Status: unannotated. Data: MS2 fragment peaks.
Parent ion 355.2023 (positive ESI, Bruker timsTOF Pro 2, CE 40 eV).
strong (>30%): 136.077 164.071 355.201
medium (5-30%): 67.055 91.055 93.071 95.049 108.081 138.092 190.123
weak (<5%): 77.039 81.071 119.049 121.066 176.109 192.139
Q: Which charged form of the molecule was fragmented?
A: [M+H]+
Q: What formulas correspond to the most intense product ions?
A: 164.071 C9H10NO2+, 136.077 C8H10NO+, 93.071 C7H9+
Q: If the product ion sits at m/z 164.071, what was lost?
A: C12H17NO
Q: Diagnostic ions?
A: 91.055 = benzyl/tropylium
Q: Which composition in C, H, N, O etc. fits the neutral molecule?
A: C21H26N2O3
Q: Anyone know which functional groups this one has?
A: amide, phenol, methoxy, benzene ring, pyridine, piperidine
Q: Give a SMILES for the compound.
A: CC(C)c1cc(C(=O)N2CCC(c3cccc(OC)c3)CC2)cc(O)n1
